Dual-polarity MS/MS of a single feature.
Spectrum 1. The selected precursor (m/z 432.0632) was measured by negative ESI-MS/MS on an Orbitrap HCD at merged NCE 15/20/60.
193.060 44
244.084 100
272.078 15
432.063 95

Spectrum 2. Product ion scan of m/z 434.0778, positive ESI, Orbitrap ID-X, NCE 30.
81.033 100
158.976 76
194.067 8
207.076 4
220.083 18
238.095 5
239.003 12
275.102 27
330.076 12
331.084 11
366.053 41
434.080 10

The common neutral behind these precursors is 433.0705 from 432.0632 as [M-H]-; 433.0705 from 434.0778 as [M+H]+.
Formula: C19H17Cl2N5O3
Fragments: from the [M-H]- precursor, 272.078 C12H10N5O3-; 244.084 C11H10N5O2-; 193.060 C7H7N5O2-
Smiles: Cn1c(=O)c2c(nc(NCc3ccco3)n2Cc2ccc(Cl)cc2Cl)n(C)c1=O
